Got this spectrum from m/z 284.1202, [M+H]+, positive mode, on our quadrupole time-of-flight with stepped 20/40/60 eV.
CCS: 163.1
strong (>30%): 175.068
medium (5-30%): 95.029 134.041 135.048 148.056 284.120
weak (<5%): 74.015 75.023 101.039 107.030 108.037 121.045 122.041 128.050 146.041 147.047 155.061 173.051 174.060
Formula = C16H14FN3O
Groups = benzene ring; pyridine; pyrazole; aryl fluoride
Smiles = Cc1ccn(Cc2ccn(-c3cccc(F)c3)n2)c(=O)c1
